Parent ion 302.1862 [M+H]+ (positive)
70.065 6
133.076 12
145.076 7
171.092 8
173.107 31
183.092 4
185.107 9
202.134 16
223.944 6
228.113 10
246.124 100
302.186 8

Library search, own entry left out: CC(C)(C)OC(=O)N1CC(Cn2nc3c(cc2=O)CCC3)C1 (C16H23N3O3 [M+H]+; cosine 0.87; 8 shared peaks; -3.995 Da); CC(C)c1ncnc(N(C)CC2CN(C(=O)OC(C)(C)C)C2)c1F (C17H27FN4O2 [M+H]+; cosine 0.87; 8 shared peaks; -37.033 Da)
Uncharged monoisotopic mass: 301.1790
Formulas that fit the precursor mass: C17H23N3O2 (-0.3 ppm), C12H23F4N3O (+4.0 ppm), C10H20FN9O (+4.8 ppm); 10 CHNOPSFCl formulas within 5 ppm
Molecular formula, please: C17H23N3O2
Identify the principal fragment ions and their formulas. 246.124 C13H16N3O2+; 228.113 C13H14N3O+; 202.134 C12H16N3+; 185.107 C12H13N2+; 173.107 C11H13N2+; 171.092 C11H11N2+; 145.076 C9H9N2+; 133.076 C8H9N2+
Library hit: tert-butyl 3-(1-methyl-1H-1,3-benzodiazol-2-yl)pyrrolidine-1-carboxylate
Molecular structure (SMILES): Cn1c(C2CCN(C(=O)OC(C)(C)C)C2)nc2ccccc21
MS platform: Orbitrap ID-X
Energy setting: stepped or merged NCE 15/20/60
